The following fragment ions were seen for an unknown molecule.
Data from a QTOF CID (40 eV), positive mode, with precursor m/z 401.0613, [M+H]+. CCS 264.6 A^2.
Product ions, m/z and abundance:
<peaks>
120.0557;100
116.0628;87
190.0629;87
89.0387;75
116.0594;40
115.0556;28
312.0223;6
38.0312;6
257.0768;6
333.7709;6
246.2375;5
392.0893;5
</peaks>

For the [M+H]+ case the neutral comes to 401.0613 - 1.0073 = 400.0540 Da.
The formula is C18H17BrN4O2 (+1.3 ppm, RDBE 12).
Top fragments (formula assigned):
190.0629 C9H8N3O2+, loss of C9H10BrN
120.0557 C6H6N3+, loss of C12H12BrNO2
116.0628 C9H8+, loss of C9H10BrN4O2
115.0556 C9H7+, loss of C9H11BrN4O2
89.0387 C7H5+, loss of C11H13BrN4O2
All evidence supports C18H17BrN4O2 with the connectivity Cc1oc(-c2cnn(C)c2)nc1C(=O)NC1CCc2c(Br)cccc21.
